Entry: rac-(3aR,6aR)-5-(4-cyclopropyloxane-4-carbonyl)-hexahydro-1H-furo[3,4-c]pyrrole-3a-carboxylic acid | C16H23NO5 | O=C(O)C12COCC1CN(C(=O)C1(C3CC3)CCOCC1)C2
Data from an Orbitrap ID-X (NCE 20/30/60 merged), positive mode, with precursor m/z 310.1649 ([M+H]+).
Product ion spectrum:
310.1646/20% 280.1552/5% 158.0811/25% 125.0959/100% 107.0853/13% 97.1010/3% 95.0853/34% 93.0695/4% 91.0538/5% 83.0488/11% 81.0696/58% 79.0539/26% 69.0696/2% 67.0539/25% 55.0540/16% 43.0177/3%
